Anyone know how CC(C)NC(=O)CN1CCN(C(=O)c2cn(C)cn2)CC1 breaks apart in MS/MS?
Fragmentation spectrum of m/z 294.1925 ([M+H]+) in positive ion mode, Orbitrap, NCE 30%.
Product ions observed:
BIG PEAKS (above 30% of base peak) | 99.092 [C5H11N2+] 127.050 152.082 [C7H10N3O+] 207.124 [C10H15N4O+]
MID-SIZE PEAKS (5-30%) | 178.098 [C9H12N3O+] 251.151 [C12H19N4O2+] 294.193 [C14H24N5O2+]
SMALL PEAKS (below 5%) | 109.040 [C5H5N2O+] 189.114 [C10H13N4+]
